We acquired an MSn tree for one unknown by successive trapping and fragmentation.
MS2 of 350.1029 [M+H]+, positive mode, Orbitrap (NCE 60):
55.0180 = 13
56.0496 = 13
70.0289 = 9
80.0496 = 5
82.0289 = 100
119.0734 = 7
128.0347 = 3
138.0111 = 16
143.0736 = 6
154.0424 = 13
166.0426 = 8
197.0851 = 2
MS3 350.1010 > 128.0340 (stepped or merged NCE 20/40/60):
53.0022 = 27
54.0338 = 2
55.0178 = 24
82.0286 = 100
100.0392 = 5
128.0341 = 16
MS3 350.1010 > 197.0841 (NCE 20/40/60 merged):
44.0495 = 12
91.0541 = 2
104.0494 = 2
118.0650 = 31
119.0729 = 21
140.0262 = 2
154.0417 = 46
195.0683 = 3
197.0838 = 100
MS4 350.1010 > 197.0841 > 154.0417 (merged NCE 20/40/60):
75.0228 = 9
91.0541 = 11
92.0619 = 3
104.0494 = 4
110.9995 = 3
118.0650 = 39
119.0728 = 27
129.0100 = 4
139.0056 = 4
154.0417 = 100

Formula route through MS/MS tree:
C15H17ClN5O3+ -(C5H3N3O3)-> C10H14ClN2+ -(C2H5N)-> C8H9ClN+
1. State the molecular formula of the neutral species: C15H16ClN5O3
2. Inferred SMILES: O=C(O)Cn1cc(C(=O)N2CCN(c3cccc(Cl)c3)CC2)nn1
